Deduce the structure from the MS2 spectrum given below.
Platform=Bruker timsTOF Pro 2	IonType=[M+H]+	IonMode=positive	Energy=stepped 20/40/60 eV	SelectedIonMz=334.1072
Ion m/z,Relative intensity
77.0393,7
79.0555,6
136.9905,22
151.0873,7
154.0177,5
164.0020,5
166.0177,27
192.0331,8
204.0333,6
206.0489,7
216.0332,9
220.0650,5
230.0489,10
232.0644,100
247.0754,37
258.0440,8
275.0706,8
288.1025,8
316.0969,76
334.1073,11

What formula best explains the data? C15H16ClN5O2
Output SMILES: Cc1noc(CC2(O)CCCN(c3ccc(Cl)c(C#N)n3)C2)n1
